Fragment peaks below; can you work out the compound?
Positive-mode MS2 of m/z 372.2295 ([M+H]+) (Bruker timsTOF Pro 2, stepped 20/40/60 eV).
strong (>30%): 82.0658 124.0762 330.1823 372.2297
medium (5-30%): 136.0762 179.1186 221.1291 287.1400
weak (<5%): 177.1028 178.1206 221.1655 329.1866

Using [M+H]+, the arithmetic 372.2295 - 1.0073 gives 371.2222 Da for M.
Within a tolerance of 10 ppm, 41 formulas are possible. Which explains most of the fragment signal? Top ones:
C21H29N3O3 +3.6 ppm, 98%
C16H30ClN7O +5.9 ppm, 94%
C15H30N7O2P +6.4 ppm, 96%
Tied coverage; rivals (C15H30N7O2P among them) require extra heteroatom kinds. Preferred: C21H29N3O3, +3.6 ppm, RDBE 9.
Going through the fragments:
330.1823 C18H24N3O3+, loss of propene (C3H6)
329.1866 C19H25N2O3+, loss of C2H5N
221.1291 C12H17N2O2+, loss of C9H13NO
179.1186 C10H15N2O+, loss of C11H15NO2
136.0762 C8H10NO+, loss of C13H20N2O2
124.0762 C7H10NO+, loss of C14H20N2O2
82.0658 C5H8N+, loss of C16H22N2O3
The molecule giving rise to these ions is Cc1noc(C)c1C(C)C(=O)N1CCN(c2ccccc2OC(C)C)CC1 (C21H29N3O3).
